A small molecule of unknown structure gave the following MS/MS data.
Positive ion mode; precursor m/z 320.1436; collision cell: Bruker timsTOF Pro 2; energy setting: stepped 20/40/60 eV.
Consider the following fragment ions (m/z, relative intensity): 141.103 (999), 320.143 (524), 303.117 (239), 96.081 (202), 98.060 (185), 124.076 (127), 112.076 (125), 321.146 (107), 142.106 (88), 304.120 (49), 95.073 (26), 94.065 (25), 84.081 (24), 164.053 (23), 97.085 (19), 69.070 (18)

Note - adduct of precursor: [M+H]+. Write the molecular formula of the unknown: C16H21N3O2S. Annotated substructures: amide, tertiary amine, thioether, benzene ring, piperidine. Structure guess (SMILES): NC(=O)C1CCN(CC(=O)N2CCSc3ccccc32)CC1.
